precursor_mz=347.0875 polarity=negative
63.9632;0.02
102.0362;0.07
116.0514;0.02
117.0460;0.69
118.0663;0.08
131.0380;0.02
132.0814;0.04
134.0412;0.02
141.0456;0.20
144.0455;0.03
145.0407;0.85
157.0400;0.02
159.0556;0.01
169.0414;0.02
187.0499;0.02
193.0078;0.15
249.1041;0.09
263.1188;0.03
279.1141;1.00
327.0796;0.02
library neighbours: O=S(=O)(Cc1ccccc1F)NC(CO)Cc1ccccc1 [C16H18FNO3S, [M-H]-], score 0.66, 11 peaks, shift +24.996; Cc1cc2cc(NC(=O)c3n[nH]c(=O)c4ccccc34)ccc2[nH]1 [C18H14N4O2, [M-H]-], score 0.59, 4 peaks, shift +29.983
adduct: [M-H]-
candidate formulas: C17H17FN2O3S (+1.1 ppm), C12H12N8O5 (+4.9 ppm), C18H18FO4P (+6.0 ppm), C12H21ClF3N2O2P (-9.6 ppm), C14H13FN6O4 (-9.9 ppm); 109 CHNOPSFCl formulas within 10 ppm
formula: C17H17FN2O3S
fragments: 193.0078 C8H5N2O2S-; 132.0814 C9H10N-; 118.0663 C8H8N-
groups: alcohol, nitrile, sulfonamide, benzene ring, aryl fluoride
smiles: N#Cc1ccc(F)c(CS(=O)(=O)NC(CO)Cc2ccccc2)c1
instrument: Bruker timsTOF Pro 2
collision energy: 20/40/60 eV combined
ccs: 177.6
